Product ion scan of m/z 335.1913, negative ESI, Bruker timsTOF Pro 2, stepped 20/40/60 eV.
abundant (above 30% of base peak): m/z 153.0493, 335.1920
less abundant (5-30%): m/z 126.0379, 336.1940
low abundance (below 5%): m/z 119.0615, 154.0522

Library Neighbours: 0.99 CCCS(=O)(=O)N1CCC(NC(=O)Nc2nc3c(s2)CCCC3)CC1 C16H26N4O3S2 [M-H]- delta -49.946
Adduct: [M-H]-
Formula: C17H28N4OS
Smiles: CCCCN1CCC(NC(=O)Nc2nc3c(s2)CCCC3)CC1
Name: 1-(1-butylpiperidin-4-yl)-3-(4,5,6,7-tetrahydro-1,3-benzothiazol-2-yl)urea
